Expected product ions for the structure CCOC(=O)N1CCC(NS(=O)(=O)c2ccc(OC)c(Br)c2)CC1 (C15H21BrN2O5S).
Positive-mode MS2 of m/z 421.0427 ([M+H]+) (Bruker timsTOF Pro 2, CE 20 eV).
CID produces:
low (<5%): m/z 248.9192
mid (5-30%): m/z 84.0809 [C5H10N+] / 112.1129 [C7H14N+] / 250.9197 / 277.9501 [C8H9BrNO3S+] / 331.9949 [C12H15BrNO3S+] / 421.0405 [C15H22BrN2O5S+]
high (>30%): m/z 128.0715 [C6H10NO2+] / 156.1024 [C8H14NO2+] / 375.0009 [C13H16BrN2O4S+]
